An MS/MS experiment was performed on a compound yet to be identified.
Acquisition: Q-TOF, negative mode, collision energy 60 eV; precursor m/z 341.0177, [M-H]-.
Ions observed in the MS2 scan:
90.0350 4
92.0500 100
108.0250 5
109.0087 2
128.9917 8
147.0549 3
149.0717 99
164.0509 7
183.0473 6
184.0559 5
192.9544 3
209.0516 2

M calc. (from [M-H]-): 341.0177 + 1.0073 = 342.0250 Da
formula_candidates=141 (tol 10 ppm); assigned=C14H12ClFN2O3S; error=+2.5 ppm; rdbe=9
Product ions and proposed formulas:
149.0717 C8H9N2O-, loss of C6H2ClFO2S
128.9917 C6H3ClF-, loss of C8H8N2O3S
92.0500 C6H6N-, loss of C8H5ClFNO3S
90.0350 C6H4N-, loss of C8H7ClFNO3S
Substructures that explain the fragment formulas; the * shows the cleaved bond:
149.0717 *Nc1cccc(C(=O)NC)c1
128.9917 *c1ccc(F)c(Cl)c1
92.0500 *Nc1cccc(*)c1
90.0350 *Nc1cccc(*)c1
Annotation: CNC(=O)c1cccc(NS(=O)(=O)c2ccc(F)c(Cl)c2)c1, C14H12ClFN2O3S
